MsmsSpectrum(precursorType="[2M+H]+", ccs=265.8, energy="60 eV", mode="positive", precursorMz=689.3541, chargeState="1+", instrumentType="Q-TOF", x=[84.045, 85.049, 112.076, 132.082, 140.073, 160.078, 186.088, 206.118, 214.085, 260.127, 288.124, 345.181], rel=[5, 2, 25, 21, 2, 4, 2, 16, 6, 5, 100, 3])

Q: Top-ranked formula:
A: C19H24N2O4
Q: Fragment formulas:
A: 288.124 C16H18NO4+, 132.082 C9H10N+, 112.076 C6H10NO+
Q: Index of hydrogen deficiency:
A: 9
Q: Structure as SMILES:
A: CCOC(=O)C1CCN(C(=O)C2CC(=O)N(CC)C2)c2ccccc21
Q: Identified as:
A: ethyl 1-(1-ethyl-5-oxopyrrolidine-3-carbonyl)-1,2,3,4-tetrahydroquinoline-4-carboxylate
